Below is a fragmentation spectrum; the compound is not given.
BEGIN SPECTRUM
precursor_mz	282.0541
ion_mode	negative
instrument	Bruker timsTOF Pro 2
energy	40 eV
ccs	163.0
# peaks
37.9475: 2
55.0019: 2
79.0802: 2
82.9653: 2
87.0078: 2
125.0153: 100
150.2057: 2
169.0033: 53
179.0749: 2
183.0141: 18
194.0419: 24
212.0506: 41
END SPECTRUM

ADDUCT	[M-H]-
FORMULA	C13H14ClNO4
SMILES	Cc1cc(C(=O)N2CCOC(C(=O)O)C2)ccc1Cl
NAME	4-(4-chloro-3-methylbenzoyl)morpholine-2-carboxylic acid
